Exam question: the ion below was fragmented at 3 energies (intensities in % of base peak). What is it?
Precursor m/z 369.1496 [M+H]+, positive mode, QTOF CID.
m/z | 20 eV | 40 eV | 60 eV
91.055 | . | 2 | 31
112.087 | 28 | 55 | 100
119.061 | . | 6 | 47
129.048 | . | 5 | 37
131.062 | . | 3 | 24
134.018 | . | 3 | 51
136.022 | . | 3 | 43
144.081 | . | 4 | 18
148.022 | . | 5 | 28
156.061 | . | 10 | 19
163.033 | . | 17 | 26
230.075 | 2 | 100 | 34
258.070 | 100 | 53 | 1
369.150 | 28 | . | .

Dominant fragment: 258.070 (C13H12N3OS+) at low energy, 112.087 (C5H10N3+) at high energy.
FRAGMENTS	258.070 C13H12N3OS+, 230.075 C12H12N3S+, 112.087 C5H10N3+
FORMULA	C18H20N6OS
SMILES	Cc1cc(NC(=O)CSc2nc(C3CC3)n(-c3ccccc3)n2)n(C)n1
